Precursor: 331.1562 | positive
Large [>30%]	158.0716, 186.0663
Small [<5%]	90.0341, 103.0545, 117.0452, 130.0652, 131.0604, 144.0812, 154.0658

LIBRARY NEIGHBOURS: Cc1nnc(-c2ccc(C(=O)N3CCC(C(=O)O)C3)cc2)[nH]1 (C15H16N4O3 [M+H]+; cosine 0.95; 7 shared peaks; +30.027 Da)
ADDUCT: [M+H]+
FORMULA: C20H18N4O
FRAGMENTS: 186.0663 C10H8N3O+, 158.0716 C9H8N3+
GROUPS: amide, benzene ring
SMILES: Cc1nnc(-c2ccc(C(=O)N3CC4(CC4)c4ccccc43)cc2)[nH]1
INSTRUMENT: Bruker timsTOF Pro 2
COLLISION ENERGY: 40 eV
CCS: 185.1
